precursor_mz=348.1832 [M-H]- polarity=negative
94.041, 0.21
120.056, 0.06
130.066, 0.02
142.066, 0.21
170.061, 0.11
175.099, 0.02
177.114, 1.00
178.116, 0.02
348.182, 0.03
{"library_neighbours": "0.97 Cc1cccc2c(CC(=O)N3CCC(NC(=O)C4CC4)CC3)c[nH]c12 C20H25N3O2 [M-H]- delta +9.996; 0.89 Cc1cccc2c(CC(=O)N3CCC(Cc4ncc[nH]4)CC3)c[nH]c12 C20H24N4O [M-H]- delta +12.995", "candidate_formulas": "C20H23N5O (+0.6 ppm), C19H28ClN3O (-4.6 ppm), C14H25F2N5O3 (-5.9 ppm), C10H26F3N7OS (+9.5 ppm); 31 CHNOPSFCl formulas within 10 ppm", "formula": "C20H23N5O", "smiles": "Cc1cccc2[nH]cc(CC(=O)N3CCC(Nc4cccnn4)CC3)c12", "instrument": "Bruker timsTOF Pro 2", "collision_energy": "40 eV", "ccs": "180.0"}
